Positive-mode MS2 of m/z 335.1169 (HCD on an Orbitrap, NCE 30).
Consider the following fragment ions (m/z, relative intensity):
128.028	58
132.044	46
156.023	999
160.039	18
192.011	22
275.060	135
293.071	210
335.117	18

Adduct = [M+H]+
Precursor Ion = C15H19N4O3S+
Formula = C15H18N4O3S
Rdbe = 9
Smiles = c1c(NC(=O)CSc2nncn2C)cccc1C(=O)OC(C)C
